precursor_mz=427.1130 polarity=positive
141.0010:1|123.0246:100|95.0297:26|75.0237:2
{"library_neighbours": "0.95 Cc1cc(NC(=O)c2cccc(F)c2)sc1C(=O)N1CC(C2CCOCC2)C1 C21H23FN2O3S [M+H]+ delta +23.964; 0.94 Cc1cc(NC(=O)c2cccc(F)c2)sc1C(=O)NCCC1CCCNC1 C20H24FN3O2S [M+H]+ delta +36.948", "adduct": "[M+H]+", "neutral_mass": "426.1050", "candidate_formulas": "C24H23ClO3S (+0.2 ppm), C22H19FN2O4S (+1.8 ppm), C19H17F3N2O6 (+4.3 ppm); 275 CHNOPSFCl formulas within 10 ppm", "formula": "C22H19FN2O4S", "smiles": "N(C(=O)c1cccc(F)c1)c1cc(C)c(C(=O)N2CCOc3cc(O)ccc3C2)s1", "name": "3-fluoro-N-[5-(8-hydroxy-2,3,4,5-tetrahydro-1,4-benzoxazepine-4-carbonyl)-4-methylthiophen-2-yl]benzamide", "instrument": "Bruker timsTOF Pro 2", "collision_energy": "60 eV", "ccs": "205.7"}
